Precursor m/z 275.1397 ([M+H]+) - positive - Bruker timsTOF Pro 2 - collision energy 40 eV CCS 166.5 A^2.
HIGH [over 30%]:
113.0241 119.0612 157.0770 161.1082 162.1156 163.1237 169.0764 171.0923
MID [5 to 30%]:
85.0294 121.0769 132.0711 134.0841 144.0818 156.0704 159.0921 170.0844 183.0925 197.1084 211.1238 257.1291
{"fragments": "171.0923 C11H11N2+, 169.0764 C11H9N2+, 163.1237 C10H15N2+, 162.1156 C10H14N2+, 161.1082 C10H13N2+, 157.0770 C10H9N2+, 119.0612 C7H7N2+, 113.0241 C5H5O3+", "formula": "C15H18N2O3", "rdbe": "8", "groups": "carboxylic acid, amide, aniline nitrogen, benzene ring, pyrrolidine", "smiles": "O=C(O)C1CC1C(=O)Nc1ccccc1N1CCCC1"}
